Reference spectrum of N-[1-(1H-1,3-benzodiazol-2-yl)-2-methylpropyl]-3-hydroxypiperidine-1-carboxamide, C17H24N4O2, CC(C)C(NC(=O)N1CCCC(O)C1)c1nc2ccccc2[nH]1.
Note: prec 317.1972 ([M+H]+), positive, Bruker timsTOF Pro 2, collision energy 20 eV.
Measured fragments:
dominant (>30%) at m/z 216.1136 [C12H14N3O+].
intermediate (5-30%) at m/z 102.0917 [C5H12NO+]; 173.1076 [C11H13N2+].
minor (<5%) at m/z 317.1976 [C17H25N4O2+].
